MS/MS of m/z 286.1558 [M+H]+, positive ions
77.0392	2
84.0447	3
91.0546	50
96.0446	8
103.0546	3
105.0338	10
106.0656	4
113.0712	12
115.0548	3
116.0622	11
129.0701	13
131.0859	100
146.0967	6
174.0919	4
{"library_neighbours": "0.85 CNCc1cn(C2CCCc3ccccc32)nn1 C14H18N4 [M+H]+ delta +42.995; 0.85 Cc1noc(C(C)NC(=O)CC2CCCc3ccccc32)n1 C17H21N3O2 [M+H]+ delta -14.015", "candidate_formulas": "C11H22F3N3S (-0.5 ppm), C16H19N3O2 (+2.8 ppm), C8H23N5O4S (+5.1 ppm); 21 CHNOPSFCl formulas within 10 ppm", "formula": "C16H19N3O2", "diagnostic_ions": "91.0546 = benzyl/tropylium", "groups": "urea, benzene ring, pyrrolidine", "smiles": "Cc1cc(CNC(=O)N2CCCC2c2ccccc2)no1", "name": "N-[(5-methyl-1,2-oxazol-3-yl)methyl]-2-phenylpyrrolidine-1-carboxamide", "instrument": "Bruker timsTOF Pro 2", "collision_energy": "40 eV", "ccs": "165.2"}
